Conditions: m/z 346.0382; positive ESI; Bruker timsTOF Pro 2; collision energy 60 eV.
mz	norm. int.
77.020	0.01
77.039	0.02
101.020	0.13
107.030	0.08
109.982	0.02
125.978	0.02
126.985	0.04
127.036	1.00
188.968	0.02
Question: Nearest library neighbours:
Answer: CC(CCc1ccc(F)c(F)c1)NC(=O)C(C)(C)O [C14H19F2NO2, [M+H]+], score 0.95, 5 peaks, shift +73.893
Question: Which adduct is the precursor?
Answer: [M+H]+
Question: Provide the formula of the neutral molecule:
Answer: C14H13F2NO3S2
Question: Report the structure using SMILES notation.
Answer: CN(Cc1ccc(F)c(F)c1)C(=O)c1sccc1S(C)(=O)=O
Question: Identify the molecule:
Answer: N-[(3,4-difluorophenyl)methyl]-3-methanesulfonyl-N-methylthiophene-2-carboxamide
